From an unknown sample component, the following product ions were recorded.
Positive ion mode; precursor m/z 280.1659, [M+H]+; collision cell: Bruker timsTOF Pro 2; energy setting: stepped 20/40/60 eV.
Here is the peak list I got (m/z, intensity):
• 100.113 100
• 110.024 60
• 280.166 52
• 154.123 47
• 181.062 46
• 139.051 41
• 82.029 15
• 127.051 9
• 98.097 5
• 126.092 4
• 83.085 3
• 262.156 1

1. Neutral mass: 279.1583
2. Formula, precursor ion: C14H22N3O3+
3. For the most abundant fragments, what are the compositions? 181.062 C8H9N2O3+, 154.123 C9H16NO+, 139.051 C6H7N2O2+, 127.051 C5H7N2O2+, 110.024 C5H4NO2+, 100.113 C6H14N+, 98.097 C6H12N+, 82.029 C4H4NO+
4. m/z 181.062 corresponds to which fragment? C8H9N2O3+
5. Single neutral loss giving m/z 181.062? C6H13N
6. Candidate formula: C14H21N3O3
7. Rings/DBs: 6
8. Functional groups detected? amide
9. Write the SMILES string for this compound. Cc1cc(C(=O)NCCC(=O)N2CCCCCC2)on1
10. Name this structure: N-[3-(azepan-1-yl)-3-oxopropyl]-3-methyl-1,2-oxazole-5-carboxamide
